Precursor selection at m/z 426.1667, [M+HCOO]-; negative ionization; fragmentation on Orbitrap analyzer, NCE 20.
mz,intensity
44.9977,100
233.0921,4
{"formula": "C21H23N3O4", "groups": "lactam, urea, benzene ring", "smiles": "O=C(NCCc1ccccc1)NCC1CC(=O)N(c2ccc3c(c2)OCO3)C1"}
